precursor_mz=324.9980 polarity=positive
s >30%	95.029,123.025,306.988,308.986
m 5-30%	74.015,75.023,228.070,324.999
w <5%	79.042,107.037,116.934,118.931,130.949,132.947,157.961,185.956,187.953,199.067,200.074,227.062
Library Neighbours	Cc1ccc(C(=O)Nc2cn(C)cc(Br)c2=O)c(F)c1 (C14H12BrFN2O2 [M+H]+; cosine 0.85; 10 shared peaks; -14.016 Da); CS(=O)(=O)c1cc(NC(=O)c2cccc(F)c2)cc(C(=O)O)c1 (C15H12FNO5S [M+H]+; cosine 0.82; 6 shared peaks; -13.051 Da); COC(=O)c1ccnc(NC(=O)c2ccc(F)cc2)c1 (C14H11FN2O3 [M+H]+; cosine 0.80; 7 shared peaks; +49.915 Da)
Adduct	[M+H]+
Neutral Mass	323.9910
Formula	C13H10BrFN2O2
Neutral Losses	H2O (water) to 306.988
Groups	amide; benzene ring; pyridine; aryl fluoride; aryl bromide
Smiles	Cn1cc(Br)c(=O)c(NC(=O)c2cccc(F)c2)c1
Instrument	Bruker timsTOF Pro 2
Collision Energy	stepped 20/40/60 eV
Ccs	162.0
